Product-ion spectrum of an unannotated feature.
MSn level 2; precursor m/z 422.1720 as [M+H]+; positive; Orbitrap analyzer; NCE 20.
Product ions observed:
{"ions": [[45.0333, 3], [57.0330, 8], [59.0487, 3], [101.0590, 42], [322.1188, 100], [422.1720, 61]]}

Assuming [M+H]+, what neutral mass results? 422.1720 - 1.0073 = 421.1647 Da.
Formula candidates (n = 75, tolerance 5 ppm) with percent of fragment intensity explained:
C17H29Cl2N5O3 -0.1 ppm, 100%
C13H32N3O8PS -0.1 ppm, 100%
C16H23N9O3S +0.6 ppm, 100%
C23H23N3O5 +2.3 ppm, 100%
C15H24F5N3O5 +2.6 ppm, 100%
Tie-break: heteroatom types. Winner C23H23N3O5 (+2.3 ppm, RDBE 14); runner-up C17H29Cl2N5O3 needs more element kinds.
Working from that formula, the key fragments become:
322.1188 C18H16N3O3+, loss of C5H8O2
57.0330 C3H5O+, loss of C20H19N3O4
45.0333 C2H5O+, loss of C21H19N3O4
Annotated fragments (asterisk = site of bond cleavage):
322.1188 *Oc1cc2n(c(=O)n1)CCc1cc(OCc3ccccn3)ccc1-2
57.0330 *CCOC*
The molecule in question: GPR84 antagonist 8 (C23H23N3O5), SMILES c1cccnc1COc1ccc2c(c1)CCn1c-2cc(OCC2COCCO2)nc1=O.
